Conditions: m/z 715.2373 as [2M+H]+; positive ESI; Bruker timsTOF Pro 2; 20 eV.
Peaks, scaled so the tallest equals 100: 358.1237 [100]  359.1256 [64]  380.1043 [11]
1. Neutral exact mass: 357.1147
2. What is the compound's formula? C18H19N3O3S
3. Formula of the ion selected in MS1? C36H39N6O6S2+
